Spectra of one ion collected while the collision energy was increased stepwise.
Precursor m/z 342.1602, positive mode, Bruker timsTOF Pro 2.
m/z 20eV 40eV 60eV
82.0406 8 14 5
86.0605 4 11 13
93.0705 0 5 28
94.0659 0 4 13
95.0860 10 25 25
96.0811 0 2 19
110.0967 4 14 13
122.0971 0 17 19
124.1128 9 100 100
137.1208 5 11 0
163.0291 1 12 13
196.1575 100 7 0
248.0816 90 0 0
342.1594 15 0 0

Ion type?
[M+H]+
Fragmentation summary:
248.0816 C7H14N5O3S+; 137.1208 C9H15N+; 124.1128 C8H14N+; 122.0971 C8H12N+; 110.0967 C7H12N+; 96.0811 C6H10N+; 95.0860 C7H11+; 94.0659 C6H8N+
MolecularFormula:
C14H23N5O3S
Annotated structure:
CC(=O)N1CCN(S(=O)(=O)c2cnnn2C)CC12CCCCC2
Name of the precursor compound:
1-{4-[(1-methyl-1H-1,2,3-triazol-5-yl)sulfonyl]-1,4-diazaspiro[5.5]undecan-1-yl}ethan-1-one
